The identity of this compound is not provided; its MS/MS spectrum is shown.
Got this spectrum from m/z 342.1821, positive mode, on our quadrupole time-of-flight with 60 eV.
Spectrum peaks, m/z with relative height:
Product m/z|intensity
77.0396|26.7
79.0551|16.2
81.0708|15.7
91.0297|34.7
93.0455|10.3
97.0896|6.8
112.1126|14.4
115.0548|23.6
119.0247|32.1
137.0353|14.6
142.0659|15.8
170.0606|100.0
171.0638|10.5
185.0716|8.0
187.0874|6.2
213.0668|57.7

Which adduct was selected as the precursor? [M+H]+
Candidate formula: C19H23N3O3
Identify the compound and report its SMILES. CN(CC1(O)CCCC1)C(=O)Nc1cccc(Oc2ccccc2)n1
